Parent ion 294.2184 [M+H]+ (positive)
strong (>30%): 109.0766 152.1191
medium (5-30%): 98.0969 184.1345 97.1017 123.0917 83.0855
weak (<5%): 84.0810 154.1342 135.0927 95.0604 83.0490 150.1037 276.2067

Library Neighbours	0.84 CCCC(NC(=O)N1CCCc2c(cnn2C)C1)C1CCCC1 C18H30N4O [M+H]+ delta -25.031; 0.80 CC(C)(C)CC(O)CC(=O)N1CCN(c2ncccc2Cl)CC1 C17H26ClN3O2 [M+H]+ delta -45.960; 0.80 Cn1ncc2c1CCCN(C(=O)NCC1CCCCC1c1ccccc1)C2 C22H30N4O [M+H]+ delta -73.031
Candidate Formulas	C16H27N3O2 (+2.7 ppm), C15H32ClNO2 (-3.5 ppm), C9H24FN9O (+8.0 ppm), C13H31N3O2S (-8.8 ppm); 9 CHNOPSFCl formulas within 10 ppm
Formula	C16H27N3O2
Fragments	184.1345 C10H18NO2+, 152.1191 C8H14N3+, 123.0917 C7H11N2+, 109.0766 C6H9N2+, 98.0969 C6H12N+, 97.1017 C7H13+, 83.0855 C6H11+
Smiles	Cn1ncc2c1CCCN(C(=O)CC(O)CC(C)(C)C)C2
Instrument	Bruker timsTOF Pro 2
Collision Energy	40 eV
Ccs	171.1
